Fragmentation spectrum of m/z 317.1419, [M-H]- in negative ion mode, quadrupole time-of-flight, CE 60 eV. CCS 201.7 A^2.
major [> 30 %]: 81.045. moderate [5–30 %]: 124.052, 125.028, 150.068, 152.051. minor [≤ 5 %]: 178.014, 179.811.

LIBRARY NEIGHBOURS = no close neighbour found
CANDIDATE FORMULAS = C16H19FN4O2 (-0.1 ppm), C9H19FN10S (-2.2 ppm), C11H22F4N4S (-3.0 ppm), C10H25Cl2FN6 (-3.1 ppm), C17H28Cl2O (-8.0 ppm); 38 CHNOPSFCl formulas within 10 ppm
FORMULA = C16H19FN4O2
RDBE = 9
GROUPS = amide; methoxy; aniline nitrogen; benzene ring; piperazine; imidazole; aryl fluoride
SMILES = c1cc(N2CCN(C(=O)c3c[nH]c(C)n3)CC2)c(OC)cc1F
